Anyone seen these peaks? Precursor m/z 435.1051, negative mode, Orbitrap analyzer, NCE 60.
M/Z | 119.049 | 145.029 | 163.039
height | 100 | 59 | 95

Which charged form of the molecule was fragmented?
[M+Cl]-
Neutral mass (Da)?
400.1369
Possible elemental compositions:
C18H23F2N2O4P (-1.6 ppm), C18H24O10 (-3.1 ppm), C10H25ClN10OS2 (+3.6 ppm); 83 CHNOPSFCl formulas within 5 ppm
Composition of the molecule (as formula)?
C18H24O10
Which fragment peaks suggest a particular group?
163.039 = coumarate
Which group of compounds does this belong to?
Lipids and lipid-like molecules > Glycerolipids
Annotated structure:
O=C(C=Cc1ccc(O)cc1)OCC(O)COC1OC(CO)C(O)C(O)C1O
What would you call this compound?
Regaloside A
Reported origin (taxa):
Lilium brownii, Lilium auratum, Fritillaria camschatcensis, Lilium tenuifolium, among others
